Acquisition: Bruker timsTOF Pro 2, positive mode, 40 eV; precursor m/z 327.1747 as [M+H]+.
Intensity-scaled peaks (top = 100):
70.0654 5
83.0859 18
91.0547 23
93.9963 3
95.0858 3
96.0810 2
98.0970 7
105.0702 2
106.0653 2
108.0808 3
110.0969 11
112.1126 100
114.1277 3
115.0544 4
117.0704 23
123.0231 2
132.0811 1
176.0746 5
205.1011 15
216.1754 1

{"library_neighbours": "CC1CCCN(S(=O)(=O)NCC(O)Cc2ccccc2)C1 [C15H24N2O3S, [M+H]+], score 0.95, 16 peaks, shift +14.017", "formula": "C16H26N2O3S", "diagnostic_ions": "91.0547 = benzyl/tropylium", "smiles": "c1ccc(CC(O)CNS(=O)(=O)N2CC(C)CC(C)C2)cc1"}
